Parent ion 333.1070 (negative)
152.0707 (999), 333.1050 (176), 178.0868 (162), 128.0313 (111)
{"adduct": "[M-H]-", "formula": "C17H19FN2O2S", "smiles": "COc1cc(NC(=S)NCCc2ccc(F)cc2)cc(OC)c1", "instrument": "Orbitrap ID-X", "collision_energy": "30% (normalized)"}
